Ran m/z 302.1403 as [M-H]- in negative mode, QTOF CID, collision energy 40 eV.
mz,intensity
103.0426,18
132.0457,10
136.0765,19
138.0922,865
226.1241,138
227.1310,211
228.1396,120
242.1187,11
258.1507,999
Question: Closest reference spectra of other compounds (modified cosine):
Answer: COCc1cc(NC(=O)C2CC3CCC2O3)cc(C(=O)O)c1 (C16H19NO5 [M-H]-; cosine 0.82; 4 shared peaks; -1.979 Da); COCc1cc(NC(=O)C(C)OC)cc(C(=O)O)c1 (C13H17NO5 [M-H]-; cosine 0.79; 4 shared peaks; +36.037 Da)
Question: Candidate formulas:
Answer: C8H23FN5O4P (+1.3 ppm), C12H24F3NO2S (-1.3 ppm), C17H21NO4 (+1.7 ppm), C7H23Cl2N9 (+7.4 ppm), C8H20F3N7S (+7.5 ppm); 23 CHNOPSFCl formulas within 10 ppm
Question: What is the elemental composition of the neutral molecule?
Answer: C17H21NO4
Question: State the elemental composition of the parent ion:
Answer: C17H20NO4-
Question: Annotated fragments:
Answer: 258.1507 C16H20NO2-; 226.1241 C15H16NO-; 138.0922 C8H12NO-
Question: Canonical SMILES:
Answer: COCc1cc(NC(=O)C23CCC(CC2)C3)cc(C(=O)O)c1
